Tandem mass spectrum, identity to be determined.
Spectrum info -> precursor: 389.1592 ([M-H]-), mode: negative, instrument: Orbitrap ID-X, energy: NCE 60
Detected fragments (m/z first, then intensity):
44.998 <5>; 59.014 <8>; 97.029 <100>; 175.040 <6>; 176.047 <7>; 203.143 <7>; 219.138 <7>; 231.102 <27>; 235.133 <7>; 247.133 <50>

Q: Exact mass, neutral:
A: 390.1679
Q: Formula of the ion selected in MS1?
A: C21H25O7-
Q: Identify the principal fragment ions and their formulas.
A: 247.133 C15H19O3-, 231.102 C14H15O3-, 97.029 C5H5O2-
Q: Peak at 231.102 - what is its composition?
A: C14H15O3-
Q: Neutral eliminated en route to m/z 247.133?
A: C6H6O4
Q: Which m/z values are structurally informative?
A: 59.014 = acetate or sugar cross-ring ion
Q: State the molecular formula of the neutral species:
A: C21H26O7
Q: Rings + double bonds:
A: 9
Q: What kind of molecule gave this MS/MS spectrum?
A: Naphthofurans
Q: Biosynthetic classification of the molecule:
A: Terpenoids / Sesquiterpenoids / Drimane sesquiterpenoids
Q: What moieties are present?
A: carboxylic acid; ester; lactone; alcohol
Q: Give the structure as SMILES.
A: CC1(C)CCCC2(C)C1C(OC(=O)C=CC=CC(=O)O)C=C1COC(=O)C12O
